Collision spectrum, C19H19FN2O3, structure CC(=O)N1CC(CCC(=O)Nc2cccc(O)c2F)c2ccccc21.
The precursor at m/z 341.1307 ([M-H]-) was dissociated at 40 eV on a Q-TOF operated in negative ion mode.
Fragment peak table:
|| mz || abundance (%) || label ||
|| 78.0352 || 6 || C5H4N- ||
|| 106.0295 || 3 || C6H4NO- ||
|| 108.0454 || 2 || C6H6NO- ||
|| 116.0499 || 9 || C8H6N- ||
|| 118.0657 || 2 || C8H8N- ||
|| 126.0357 || 100 || C6H5FNO- ||
|| 134.0605 || 2 || C8H8NO- ||
|| 148.0393 || 3 || C8H6NO2- ||
|| 150.0561 || 4 || C8H8NO2- ||
|| 152.0149 || 3 || C7H3FNO2- ||
|| 160.0399 || 34 || C9H6NO2- ||
|| 279.1151 || 39 ||  ||
|| 299.1217 || 15 || C17H16FN2O2- ||
Collision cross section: 176.3
